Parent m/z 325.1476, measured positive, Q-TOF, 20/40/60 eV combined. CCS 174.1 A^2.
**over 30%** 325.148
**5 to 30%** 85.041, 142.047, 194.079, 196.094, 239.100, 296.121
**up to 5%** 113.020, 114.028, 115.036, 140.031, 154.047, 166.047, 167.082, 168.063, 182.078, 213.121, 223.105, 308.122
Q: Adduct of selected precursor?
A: [M+H]+
Q: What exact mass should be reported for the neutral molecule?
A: 324.1398
Q: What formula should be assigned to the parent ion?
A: C15H19F2N4O2+
Q: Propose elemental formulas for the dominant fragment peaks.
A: 296.121 C14H16F2N3O2+, 239.100 C12H13F2N2O+, 196.094 C11H12F2N+, 194.079 C11H10F2N+, 142.047 C7H6F2N+, 140.031 C7H4F2N+, 85.041 C3H5N2O+
Q: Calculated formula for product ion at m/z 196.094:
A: C11H12F2N+
Q: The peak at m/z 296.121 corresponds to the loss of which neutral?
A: CH3N
Q: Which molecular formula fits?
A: C15H18F2N4O2
Q: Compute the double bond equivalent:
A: 8
Q: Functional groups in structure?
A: amide; aniline nitrogen; urea; benzene ring; pyrrolidine; aryl fluoride
Q: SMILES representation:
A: O=C1NCC(C(=O)NCC2CCN(c3ccc(F)c(F)c3)C2)N1
